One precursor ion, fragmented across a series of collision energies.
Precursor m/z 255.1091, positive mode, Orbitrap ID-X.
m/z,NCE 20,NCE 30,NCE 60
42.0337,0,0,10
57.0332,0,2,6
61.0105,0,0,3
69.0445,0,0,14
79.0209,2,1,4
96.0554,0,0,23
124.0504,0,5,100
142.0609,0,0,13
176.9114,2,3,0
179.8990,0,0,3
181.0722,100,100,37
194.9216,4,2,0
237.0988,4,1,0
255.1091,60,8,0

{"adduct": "[M+H]+", "fragments": "181.0722 C7H9N4O2+", "formula": "C10H14N4O4", "name": "dyphylline", "smiles": "Cn1c(=O)c2c(ncn2CC(O)CO)n(C)c1=O", "reported_from": "Haplophyllum tuberculatum, Haplophyllum patavinum"}
